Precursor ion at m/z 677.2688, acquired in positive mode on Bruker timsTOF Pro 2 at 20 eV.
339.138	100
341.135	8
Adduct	[2M+H]+
Formula	C16H22N2O4S
Precursor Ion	C32H45N4O8S2+
